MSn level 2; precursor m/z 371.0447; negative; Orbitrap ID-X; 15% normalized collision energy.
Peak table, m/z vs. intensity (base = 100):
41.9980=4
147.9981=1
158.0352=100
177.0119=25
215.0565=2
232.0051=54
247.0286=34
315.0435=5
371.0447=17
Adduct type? [M-H]-. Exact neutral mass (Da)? 372.0528. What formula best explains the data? C16H12N4O5S. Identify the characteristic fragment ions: 41.9980 = cyanate. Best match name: METHYL 5-({[2-(FURAN-2-YL)-4-OXO-4H,5H-PYRAZOLO[1,5-D][1,2,4]TRIAZIN-7-YL]SULFANYL}METHYL)FURAN-2-CARBOXYLATE. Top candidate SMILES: COC(=O)c1ccc(CSc2n[nH]c(=O)c3cc(-c4ccco4)nn23)o1.
